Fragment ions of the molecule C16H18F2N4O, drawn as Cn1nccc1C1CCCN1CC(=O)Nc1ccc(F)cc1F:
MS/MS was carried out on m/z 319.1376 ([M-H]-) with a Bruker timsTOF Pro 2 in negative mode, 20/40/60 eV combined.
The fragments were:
319.135 49
299.131 100
191.063 10
174.106 6
174.102 7
136.020 94
116.014 13
95.063 11
